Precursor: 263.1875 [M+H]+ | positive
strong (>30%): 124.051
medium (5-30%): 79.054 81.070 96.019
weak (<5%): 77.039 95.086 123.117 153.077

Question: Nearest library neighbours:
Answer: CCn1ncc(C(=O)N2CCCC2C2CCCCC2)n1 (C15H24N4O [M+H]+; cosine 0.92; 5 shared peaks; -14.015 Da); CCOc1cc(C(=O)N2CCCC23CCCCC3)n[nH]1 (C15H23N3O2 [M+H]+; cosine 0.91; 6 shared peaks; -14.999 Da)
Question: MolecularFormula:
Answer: C14H22N4O
Question: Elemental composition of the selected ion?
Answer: C14H23N4O+
Question: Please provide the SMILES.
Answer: C1CN(C(=O)c2cnn(CC)n2)C2(CCCCC2)C1
Question: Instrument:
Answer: Bruker timsTOF Pro 2
Question: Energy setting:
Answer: 40 eV
Question: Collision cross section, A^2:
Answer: 161.7
